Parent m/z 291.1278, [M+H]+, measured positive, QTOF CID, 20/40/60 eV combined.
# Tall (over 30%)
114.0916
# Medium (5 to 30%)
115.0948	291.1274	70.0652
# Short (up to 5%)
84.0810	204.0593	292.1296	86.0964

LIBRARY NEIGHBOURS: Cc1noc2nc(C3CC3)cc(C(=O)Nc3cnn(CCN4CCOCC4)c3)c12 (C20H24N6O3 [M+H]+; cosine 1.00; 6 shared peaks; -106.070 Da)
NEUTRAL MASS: 290.1201
CANDIDATE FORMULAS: C14H18N4OS (+1.3 ppm), C11H16F6N2 (-4.3 ppm), C8H20F2N4O3S (-6.5 ppm), C15H19N2O2P (+7.3 ppm); 29 CHNOPSFCl formulas within 10 ppm
FORMULA: C14H18N4OS
FRAGMENTS: 114.0916 C6H12NO+; 84.0810 C5H10N+; 70.0652 C4H8N+
SMILES: c1ccc(-n2cnc(SCCN3CCOCC3)n2)cc1
